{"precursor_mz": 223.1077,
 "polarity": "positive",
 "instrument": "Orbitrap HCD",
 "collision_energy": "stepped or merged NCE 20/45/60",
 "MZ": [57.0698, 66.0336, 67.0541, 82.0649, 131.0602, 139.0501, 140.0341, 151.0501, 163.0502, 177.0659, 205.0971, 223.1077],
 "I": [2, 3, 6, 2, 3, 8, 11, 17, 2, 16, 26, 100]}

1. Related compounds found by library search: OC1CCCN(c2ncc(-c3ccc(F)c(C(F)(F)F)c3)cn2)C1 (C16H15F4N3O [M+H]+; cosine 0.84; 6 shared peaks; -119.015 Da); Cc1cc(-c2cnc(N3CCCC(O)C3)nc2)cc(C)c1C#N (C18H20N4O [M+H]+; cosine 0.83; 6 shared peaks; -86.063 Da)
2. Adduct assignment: [M+H]+
3. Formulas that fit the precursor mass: C11H14N2O3 (-0.1 ppm), C9H16F2N2S (+0.9 ppm), C6H15ClN6O (+3.8 ppm)
4. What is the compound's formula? C11H14N2O3
5. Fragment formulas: 205.0971 C11H13N2O2+, 177.0659 C9H9N2O2+, 151.0501 C7H7N2O2+, 139.0501 C6H7N2O2+, 131.0602 C8H7N2+, 67.0541 C5H7+, 66.0336 C4H4N+
6. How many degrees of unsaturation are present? 6
7. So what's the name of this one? 2-[2-(hydroxymethyl)pyrrolidin-1-yl]pyridine-4-carboxylic acid
8. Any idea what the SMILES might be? O=C(O)c1ccnc(N2CCCC2CO)c1
